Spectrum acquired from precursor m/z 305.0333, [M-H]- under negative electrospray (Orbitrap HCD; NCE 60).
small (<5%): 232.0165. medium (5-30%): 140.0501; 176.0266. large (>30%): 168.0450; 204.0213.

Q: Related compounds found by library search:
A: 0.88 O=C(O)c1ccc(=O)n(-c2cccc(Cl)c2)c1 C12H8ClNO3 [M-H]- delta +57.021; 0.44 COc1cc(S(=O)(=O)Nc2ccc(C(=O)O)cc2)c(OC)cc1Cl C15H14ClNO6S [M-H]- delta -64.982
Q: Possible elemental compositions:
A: C14H11ClN2O4 (-0.5 ppm), C12H15FO4S2 (+3.3 ppm), C15H12ClFN2S (+3.9 ppm); 36 CHNOPSFCl formulas within 5 ppm
Q: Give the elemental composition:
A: C14H11ClN2O4
Q: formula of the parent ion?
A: C14H10ClN2O4-
Q: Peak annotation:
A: 204.0213 C11H7ClNO-; 176.0266 C10H7ClN-; 168.0450 C11H6NO-
Q: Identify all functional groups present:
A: carboxylic acid, amide, benzene ring, pyridine, aryl chloride
Q: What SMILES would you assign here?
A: c1ccc(-c2cnc(C(=O)NCC(=O)O)c(O)c2)cc1Cl
Q: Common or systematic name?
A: Vadadustat
